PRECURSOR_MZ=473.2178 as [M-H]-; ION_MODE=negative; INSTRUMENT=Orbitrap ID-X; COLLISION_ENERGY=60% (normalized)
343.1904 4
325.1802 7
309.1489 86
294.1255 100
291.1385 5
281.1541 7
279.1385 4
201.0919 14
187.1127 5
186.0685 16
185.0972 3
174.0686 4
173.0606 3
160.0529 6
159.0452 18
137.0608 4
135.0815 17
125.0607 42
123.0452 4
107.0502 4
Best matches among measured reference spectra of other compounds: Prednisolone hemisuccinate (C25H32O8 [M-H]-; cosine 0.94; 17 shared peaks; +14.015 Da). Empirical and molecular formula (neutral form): C26H34O8. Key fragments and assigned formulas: 325.1802 C21H25O3-; 309.1489 C20H21O3-; 294.1255 C19H18O3-; 201.0919 C13H13O2-; 186.0685 C12H10O2-; 159.0452 C10H7O2-; 135.0815 C9H11O-; 125.0607 C7H9O2-. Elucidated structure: CC1CC2C(C(O)CC3(C)C2CCC3(O)C(=O)COC(=O)CCC(=O)O)C2(C)C=CC(=O)C=C12. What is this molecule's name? Methylprednisolone hemisuccinate.
